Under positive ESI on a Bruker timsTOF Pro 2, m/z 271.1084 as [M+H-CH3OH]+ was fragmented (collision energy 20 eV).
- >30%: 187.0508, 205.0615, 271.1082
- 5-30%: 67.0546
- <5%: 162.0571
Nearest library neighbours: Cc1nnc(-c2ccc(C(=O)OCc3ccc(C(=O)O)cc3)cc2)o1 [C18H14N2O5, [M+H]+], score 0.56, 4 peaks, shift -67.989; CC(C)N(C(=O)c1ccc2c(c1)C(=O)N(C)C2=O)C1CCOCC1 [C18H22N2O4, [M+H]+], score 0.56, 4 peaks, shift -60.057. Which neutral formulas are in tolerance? C16H24ClFS (+0.7 ppm), C11H21F3N2O2S (-0.8 ppm), C16H18N2O4 (+2.3 ppm), C8H22N4O6S (+4.4 ppm), C10H23ClN2O6 (+9.5 ppm); 40 CHNOPSFCl formulas within 10 ppm. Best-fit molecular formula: C16H18N2O4. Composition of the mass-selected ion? C15H15N2O3+. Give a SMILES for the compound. COC1CCCC1OC(=O)c1cccc(-c2nnc(C)o2)c1.
